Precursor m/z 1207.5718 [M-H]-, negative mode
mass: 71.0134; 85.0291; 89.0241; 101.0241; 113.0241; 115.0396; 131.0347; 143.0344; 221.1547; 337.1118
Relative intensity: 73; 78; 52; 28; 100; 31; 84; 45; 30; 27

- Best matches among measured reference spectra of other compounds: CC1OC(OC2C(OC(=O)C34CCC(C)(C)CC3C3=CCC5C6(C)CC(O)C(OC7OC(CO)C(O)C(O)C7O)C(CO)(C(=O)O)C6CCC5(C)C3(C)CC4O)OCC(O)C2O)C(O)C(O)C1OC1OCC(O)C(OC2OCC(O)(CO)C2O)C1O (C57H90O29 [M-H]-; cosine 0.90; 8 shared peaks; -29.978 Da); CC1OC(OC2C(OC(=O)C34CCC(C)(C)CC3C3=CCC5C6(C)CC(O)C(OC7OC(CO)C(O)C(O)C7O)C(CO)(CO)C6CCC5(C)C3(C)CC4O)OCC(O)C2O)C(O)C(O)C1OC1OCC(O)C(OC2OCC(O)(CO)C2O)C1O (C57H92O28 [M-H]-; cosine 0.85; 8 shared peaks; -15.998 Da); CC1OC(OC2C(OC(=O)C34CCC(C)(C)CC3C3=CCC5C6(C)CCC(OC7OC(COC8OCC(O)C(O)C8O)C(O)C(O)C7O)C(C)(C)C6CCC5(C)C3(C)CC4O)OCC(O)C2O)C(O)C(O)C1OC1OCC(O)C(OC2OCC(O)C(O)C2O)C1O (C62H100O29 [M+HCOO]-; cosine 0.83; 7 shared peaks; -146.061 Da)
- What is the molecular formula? C57H92O27
- State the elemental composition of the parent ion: C57H91O27-
- Which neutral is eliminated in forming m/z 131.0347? C52H84O23
- NPClassifier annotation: Terpenoids; Triterpenoids; Oleanane triterpenoids
- Functional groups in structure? ester, alcohol, glycoside
- SMILES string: CC1OC(OC2C(OC(=O)C34CCC(C)(C)CC3C3=CCC5C6(C)CC(O)C(OC7OC(CO)C(O)C(O)C7O)C(C)(CO)C6C(O)CC5(C)C3(C)CC4)OCC(O)C2O)C(O)C(O)C1OC1OCC(O)C(OC2OCC(O)(CO)C2O)C1O
- Which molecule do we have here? Butyroside A
- Dominant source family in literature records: Sapotaceae
- Instrument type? Orbitrap ID-X
- CE: merged NCE 20/30/45/60
